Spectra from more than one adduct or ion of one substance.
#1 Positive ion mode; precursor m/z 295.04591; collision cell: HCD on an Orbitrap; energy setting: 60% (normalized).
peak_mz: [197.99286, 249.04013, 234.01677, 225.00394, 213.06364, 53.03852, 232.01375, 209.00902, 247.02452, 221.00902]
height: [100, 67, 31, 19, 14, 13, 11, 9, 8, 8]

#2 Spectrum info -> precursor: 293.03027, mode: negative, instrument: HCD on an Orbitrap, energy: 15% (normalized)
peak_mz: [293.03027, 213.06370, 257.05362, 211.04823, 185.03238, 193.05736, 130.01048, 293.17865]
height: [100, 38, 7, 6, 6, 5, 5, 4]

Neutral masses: 294.0386 from 295.04591 as [M+H]+, 294.0375 from 293.03027 as [M-H]-.
FORMULA: C11H10ClF3N2O2
FRAGMENTS: from the [M+H]+ precursor, 249.04013 C10H9ClF3N2+, 234.01677 C9H6ClF3N2+, 225.00394 C7H5ClF3N2O+, 213.06364 C10H8F3N2+, 53.03852 C4H5+
SMILES: N1(c2ncc(C(F)(F)F)cc2Cl)CCCC1C(=O)O
